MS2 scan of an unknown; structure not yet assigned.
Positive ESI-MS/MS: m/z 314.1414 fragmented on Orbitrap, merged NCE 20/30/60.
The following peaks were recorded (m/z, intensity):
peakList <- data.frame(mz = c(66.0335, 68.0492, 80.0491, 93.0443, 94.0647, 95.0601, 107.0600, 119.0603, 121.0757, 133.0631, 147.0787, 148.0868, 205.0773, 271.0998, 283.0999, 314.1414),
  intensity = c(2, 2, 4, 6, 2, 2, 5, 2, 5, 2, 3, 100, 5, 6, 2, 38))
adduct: [M+H]+
formula: C16H16FN5O
smiles: Cc1ccc(N2CC(N(C)c3nc4ccc(F)cc4o3)C2)nn1
